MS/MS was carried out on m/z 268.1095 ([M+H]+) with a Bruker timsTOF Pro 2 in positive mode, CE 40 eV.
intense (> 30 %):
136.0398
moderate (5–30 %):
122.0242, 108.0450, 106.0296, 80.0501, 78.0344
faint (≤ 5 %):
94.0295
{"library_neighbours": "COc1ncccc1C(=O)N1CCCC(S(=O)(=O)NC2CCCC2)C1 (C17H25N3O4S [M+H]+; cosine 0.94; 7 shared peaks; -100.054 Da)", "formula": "C12H14FN3O3", "fragments": "136.0398 C7H6NO2+, 122.0242 C6H4NO2+", "groups": "amide, methoxy, pyridine, pyrrolidine", "smiles": "COc1ncccc1C(=O)N1CC(F)CC1C(N)=O"}
